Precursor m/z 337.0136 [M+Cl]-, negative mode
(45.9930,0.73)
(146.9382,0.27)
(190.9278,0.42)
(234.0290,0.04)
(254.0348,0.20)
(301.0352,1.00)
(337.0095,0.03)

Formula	C8H7F5N4O3
Fragments	301.0352 C8H6F5N4O3-, 254.0348 C8H5F5N3O-, 234.0290 C8H4F4N3O-, 45.9930 NO2-
Neutral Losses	ClH (hydrogen chloride) to 301.0352
Class	Organic 1,3-dipolar compounds > Allyl-type 1,3-dipolar organic compounds > Organic nitro compounds
Smiles	O=C(Cn1ccnc1[N+](=O)[O-])NCC(F)(F)C(F)(F)F
Name	EF-5
Instrument	Orbitrap ID-X
Collision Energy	15% (normalized)
